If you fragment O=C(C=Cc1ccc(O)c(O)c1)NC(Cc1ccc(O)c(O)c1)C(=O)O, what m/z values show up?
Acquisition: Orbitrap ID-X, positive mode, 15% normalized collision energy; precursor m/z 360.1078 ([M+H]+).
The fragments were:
Tall (above 30% of base peak): [163.039 [C9H7O3+]]
Medium (5-30%): [198.076 [C9H12NO4+]]
Short (below 5%): [152.070 [C8H10NO2+]]
